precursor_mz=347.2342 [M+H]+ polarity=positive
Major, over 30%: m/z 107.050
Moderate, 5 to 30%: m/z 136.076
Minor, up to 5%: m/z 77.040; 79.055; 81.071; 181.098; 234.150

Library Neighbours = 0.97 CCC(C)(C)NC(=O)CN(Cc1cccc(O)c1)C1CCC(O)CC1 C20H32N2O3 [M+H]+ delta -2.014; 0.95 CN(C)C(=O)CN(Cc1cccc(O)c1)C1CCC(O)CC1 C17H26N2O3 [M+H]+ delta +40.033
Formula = C20H30N2O3
Diagnostic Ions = 77.040 = phenyl
Smiles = CC(NC(=O)CN(Cc1cccc(O)c1)C1CCC(O)CC1)C1CC1
Name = N-(1-cyclopropylethyl)-2-[(4-hydroxycyclohexyl)[(3-hydroxyphenyl)methyl]amino]acetamide
Instrument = Bruker timsTOF Pro 2
Collision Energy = 40 eV
Ccs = 189.0
